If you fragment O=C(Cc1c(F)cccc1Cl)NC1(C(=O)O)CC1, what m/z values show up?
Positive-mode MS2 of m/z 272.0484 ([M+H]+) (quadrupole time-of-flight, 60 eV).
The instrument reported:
143.006 / 100; 107.030 / 25; 108.037 / 17; 116.991 / 11; 83.030 / 4
